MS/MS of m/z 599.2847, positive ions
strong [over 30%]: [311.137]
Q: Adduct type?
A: [2M+Na]+
Q: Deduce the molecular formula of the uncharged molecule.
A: C16H20N2O3
Q: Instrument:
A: Bruker timsTOF Pro 2
Q: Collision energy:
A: 40 eV
Q: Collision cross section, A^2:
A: 236.7
